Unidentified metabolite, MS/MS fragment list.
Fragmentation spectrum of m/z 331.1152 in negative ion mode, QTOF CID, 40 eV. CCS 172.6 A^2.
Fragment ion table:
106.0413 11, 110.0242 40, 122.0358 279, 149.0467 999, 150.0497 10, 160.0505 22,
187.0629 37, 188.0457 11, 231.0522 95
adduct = [M-H]-
formula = C14H16N6O4
name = 1-[3-({2-oxo-1H,2H,3H-imidazo[4,5-b]pyridin-5-yl}carbamoyl)propanoyl]azetidine-3-carboxamide
smiles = NC(=O)C1CN(C(=O)CCC(=O)Nc2ccc3[nH]c(=O)[nH]c3n2)C1
